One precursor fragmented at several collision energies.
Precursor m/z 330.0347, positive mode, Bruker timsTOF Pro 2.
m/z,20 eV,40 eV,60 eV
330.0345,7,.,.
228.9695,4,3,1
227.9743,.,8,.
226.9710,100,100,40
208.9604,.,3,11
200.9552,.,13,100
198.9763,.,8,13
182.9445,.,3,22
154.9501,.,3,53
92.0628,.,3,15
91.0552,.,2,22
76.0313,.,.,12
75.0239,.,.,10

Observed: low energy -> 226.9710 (C9H8BrO2+) base peak; high energy -> 200.9552 (C7H6BrO2+) base peak.
adduct: [M+H]+
fragments: 226.9710 C9H8BrO2+; 208.9604 C9H6BrO+; 200.9552 C7H6BrO2+; 198.9763 C8H8BrO+; 182.9445 C7H4BrO+; 154.9501 C6H4Br+; 92.0628 C7H8+; 91.0552 C7H7+
formula: C13H16BrNO4
smiles: CN(CCC(=O)O)Cc1cc2c(cc1Br)OCCO2
